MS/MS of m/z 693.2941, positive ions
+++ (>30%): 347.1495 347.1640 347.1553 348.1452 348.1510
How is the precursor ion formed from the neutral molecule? [2M+H]+. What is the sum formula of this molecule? C20H18N4O2. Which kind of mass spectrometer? Bruker timsTOF Pro 2. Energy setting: 20 eV. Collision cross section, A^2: 277.7.
